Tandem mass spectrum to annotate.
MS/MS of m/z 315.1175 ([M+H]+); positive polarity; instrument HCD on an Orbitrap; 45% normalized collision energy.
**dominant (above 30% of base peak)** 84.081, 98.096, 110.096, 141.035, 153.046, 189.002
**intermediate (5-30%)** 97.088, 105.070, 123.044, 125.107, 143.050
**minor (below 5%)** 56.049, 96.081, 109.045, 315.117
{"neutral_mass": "314.1100", "precursor_ion": "C14H20FN2O3S+", "fragments": "189.002 C7H6FO3S+, 125.107 C7H13N2+, 110.096 C7H12N+, 109.045 C7H6F+, 98.096 C6H12N+, 97.088 C6H11N+, 96.081 C6H10N+, 84.081 C5H10N+", "diagnostic_ions": "109.045 = fluorobenzyl", "formula": "C14H19FN2O3S", "rdbe": "6", "groups": "methoxy, tertiary amine, sulfonamide, benzene ring, pyrrolidine, aryl fluoride", "smiles": "C1CCCN1C1CN(S(=O)(=O)c2ccc(OC)c(F)c2)C1"}
